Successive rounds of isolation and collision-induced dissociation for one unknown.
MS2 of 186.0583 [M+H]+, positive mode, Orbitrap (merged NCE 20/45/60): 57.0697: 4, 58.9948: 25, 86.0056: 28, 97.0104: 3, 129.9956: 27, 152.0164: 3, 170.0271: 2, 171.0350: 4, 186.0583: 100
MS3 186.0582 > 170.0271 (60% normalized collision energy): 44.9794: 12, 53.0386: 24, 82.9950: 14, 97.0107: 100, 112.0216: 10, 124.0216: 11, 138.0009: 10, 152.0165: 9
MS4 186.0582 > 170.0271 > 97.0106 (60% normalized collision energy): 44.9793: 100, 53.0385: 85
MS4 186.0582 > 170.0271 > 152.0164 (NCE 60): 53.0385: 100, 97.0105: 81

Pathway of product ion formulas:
C8H12NO2S+ -(CH4)-> C7H8NO2S+ -(H2O)-> C7H6NOS+
Question: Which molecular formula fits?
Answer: C8H11NO2S
Question: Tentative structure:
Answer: CC(C)(C)c1ncsc1C(=O)O
Question: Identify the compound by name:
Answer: 4-tert-butyl-1,3-thiazole-5-carboxylic acid
